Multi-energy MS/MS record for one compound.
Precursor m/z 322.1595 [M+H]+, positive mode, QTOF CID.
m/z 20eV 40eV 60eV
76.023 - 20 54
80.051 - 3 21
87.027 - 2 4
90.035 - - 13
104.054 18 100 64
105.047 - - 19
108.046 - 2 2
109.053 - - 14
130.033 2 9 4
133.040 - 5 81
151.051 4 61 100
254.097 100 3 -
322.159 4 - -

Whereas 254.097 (C11H16N3O2S+) is the most intense fragment under gentle conditions, 151.051 (C7H7N2O2+) prevails under harsh ones.
{"fragments": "254.097 C11H16N3O2S+; 151.051 C7H7N2O2+; 133.040 C7H5N2O+; 109.053 C6H7NO+; 105.047 C3H9N2S+; 104.054 C4H10NS+; 90.035 C6H4N+; 80.051 C5H6N+", "formula": "C16H23N3O2S", "smiles": "c1cnc(OC2CCCC2)cc1CNC(=O)N1CCSCC1", "name": "N-{[2-(cyclopentyloxy)pyridin-4-yl]methyl}thiomorpholine-4-carboxamide"}
